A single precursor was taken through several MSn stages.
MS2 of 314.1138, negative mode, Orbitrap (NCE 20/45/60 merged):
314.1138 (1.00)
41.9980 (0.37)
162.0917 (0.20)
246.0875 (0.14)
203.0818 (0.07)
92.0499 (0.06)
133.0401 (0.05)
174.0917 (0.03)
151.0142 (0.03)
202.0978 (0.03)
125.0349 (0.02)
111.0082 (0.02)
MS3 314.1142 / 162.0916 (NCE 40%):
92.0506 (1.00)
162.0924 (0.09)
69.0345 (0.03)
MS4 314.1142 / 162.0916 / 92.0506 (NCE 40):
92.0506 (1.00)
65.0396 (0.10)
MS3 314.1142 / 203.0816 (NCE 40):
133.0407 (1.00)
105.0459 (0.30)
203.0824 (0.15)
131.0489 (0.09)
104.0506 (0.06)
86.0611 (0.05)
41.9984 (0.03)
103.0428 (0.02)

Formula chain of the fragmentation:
C16H16N3O4-, minus C6H4N2O3 gives C10H12NO-, minus C4H6O gives C6H6N-
C16H16N3O4-, minus C5H5NO2 gives C11H11N2O2-
How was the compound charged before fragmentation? [M-H]-
Molecular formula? C16H17N3O4
Inferred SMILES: CCCC(=O)Nc1ccc(C(=O)NNC(=O)c2ccco2)cc1
